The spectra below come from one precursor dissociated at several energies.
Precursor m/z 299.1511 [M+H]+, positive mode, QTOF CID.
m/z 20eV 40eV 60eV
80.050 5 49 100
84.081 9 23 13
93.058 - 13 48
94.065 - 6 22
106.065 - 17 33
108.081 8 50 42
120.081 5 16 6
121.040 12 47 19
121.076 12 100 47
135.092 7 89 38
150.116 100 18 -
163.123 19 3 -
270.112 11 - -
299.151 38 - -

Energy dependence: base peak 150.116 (C9H14N2+) at low CE -> 80.050 (C5H6N+) at high CE.
Main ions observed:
270.112 C14H14N4O2+, 163.123 C10H15N2+, 150.116 C9H14N2+, 135.092 C8H11N2+, 121.076 C7H9N2+, 121.040 C6H5N2O+, 120.081 C8H10N+, 108.081 C7H10N+
Elemental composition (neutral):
C16H18N4O2
Structure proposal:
CCC(c1ccncc1)N(C)Cc1nc(-c2ccoc2)no1
